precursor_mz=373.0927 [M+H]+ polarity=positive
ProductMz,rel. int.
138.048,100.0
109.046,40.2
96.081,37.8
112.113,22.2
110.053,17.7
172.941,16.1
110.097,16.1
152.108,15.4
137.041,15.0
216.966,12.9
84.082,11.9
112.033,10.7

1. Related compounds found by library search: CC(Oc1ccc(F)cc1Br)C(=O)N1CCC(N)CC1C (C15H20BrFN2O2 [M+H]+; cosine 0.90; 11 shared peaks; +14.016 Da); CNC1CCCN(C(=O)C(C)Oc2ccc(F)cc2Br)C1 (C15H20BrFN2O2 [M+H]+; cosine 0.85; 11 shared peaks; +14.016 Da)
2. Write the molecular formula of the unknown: C16H22BrFN2O2
3. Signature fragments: 109.046 = fluorobenzyl; 84.082 = tetrahydropyridinium (piperidine type)
4. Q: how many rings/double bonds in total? 6
5. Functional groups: amide, primary amine, benzene ring, piperidine, aryl fluoride, aryl bromide
6. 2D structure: O(c1ccc(F)cc1Br)C(C)C(=O)N1CCCC(C(C)N)C1
7. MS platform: Bruker timsTOF Pro 2
8. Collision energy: 60 eV
9. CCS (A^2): 173.2
